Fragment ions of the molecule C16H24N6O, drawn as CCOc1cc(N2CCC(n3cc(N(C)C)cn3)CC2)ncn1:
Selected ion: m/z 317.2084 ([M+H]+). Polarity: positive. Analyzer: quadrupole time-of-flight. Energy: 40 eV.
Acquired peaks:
<peaks>
1) [84.0817] 0.129 "C5H10N+"
2) [124.0512] 1.000 "C5H6N3O+"
3) [134.0605] 0.100
4) [150.0667] 0.163 "C7H8N3O+"
5) [151.0865] 0.065 "C8H11N2O+"
6) [152.0826] 0.354 "C7H10N3O+"
7) [178.0979] 0.784 "C9H12N3O+"
8) [206.1304] 0.160 "C11H16N3O+"
</peaks>
